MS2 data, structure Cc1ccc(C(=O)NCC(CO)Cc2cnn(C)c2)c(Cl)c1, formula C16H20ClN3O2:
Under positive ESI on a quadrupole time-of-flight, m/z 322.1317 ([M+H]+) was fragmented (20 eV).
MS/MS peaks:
abundant, 30-100% | 153.011 [C8H6ClO+]
less abundant, 5-30% | 322.132 [C16H21ClN3O2+], 304.122 [C16H19ClN3O+], 135.092 [C8H11N2+], 95.061 [C5H7N2+], 123.092 [C7H11N2+]
low abundance, 0-5% | 152.119 [C8H14N3+]
CCS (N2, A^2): 178.2
